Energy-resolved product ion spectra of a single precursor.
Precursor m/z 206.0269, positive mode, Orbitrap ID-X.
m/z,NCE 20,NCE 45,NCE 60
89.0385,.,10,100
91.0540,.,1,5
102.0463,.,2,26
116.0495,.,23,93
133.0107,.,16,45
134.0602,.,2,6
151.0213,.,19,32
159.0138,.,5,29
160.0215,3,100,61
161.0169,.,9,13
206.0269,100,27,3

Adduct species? [M+H]+
Exercise: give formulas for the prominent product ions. 160.0215 C9H6NS+, 159.0138 C9H5NS+
What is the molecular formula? C10H7NO2S
Molecule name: 4-PHENYLTHIAZOLE-2-CARBOXYLIC ACID
Connectivity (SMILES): O=C(O)c1nc(-c2ccccc2)cs1
